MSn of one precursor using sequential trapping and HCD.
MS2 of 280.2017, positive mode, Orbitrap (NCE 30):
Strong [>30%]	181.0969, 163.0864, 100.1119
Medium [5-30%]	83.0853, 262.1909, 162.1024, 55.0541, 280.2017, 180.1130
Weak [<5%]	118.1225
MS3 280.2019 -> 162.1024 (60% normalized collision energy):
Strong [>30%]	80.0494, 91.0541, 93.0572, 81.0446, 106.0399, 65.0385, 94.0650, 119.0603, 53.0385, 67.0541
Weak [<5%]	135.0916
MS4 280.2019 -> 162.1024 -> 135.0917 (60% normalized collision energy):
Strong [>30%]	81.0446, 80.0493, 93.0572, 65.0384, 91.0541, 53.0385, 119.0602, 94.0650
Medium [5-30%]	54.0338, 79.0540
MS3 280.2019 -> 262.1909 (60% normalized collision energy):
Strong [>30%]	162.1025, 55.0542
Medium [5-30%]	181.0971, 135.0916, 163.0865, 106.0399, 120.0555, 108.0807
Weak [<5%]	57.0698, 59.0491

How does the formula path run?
C15H26N3O2+ -(C6H14O2)-> C9H12N3+ -(CHN)-> C8H11N2+
C15H26N3O2+ -(H2O)-> C15H24N3O+
1. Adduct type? [M+H]+
2. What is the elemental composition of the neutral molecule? C15H25N3O2
3. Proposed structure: C1CCCCc2c(C(=O)NC(CO)C(C)CC)n[nH]c21
